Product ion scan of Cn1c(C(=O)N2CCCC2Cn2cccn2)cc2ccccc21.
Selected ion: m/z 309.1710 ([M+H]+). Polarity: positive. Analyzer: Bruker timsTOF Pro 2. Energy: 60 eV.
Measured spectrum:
major, >30%: 89.0387,130.0656 [C9H8N+],158.0606 [C10H8NO+]
moderate, 5-30%: 103.0546
minor, <5%: 77.0385 [C6H5+],144.0811
CCS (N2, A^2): 175.8
